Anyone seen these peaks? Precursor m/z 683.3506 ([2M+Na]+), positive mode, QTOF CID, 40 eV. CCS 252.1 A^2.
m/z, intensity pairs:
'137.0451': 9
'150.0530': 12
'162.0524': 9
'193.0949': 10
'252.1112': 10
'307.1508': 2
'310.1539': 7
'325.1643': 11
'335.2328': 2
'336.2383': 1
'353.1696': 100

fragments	353.1696 C16H22N6NaO2+, 193.0949 C8H14N2NaO2+, 150.0530 C6H9NNaO2+
formula	C16H22N6O2
groups	amide, alcohol, benzene ring, piperidine
smiles	CNC(=O)CC1(O)CCCN(c2nnnn2-c2ccc(C)cc2)C1
name	2-{3-hydroxy-1-[1-(4-methylphenyl)-1H-1,2,3,4-tetrazol-5-yl]piperidin-3-yl}-N-methylacetamide
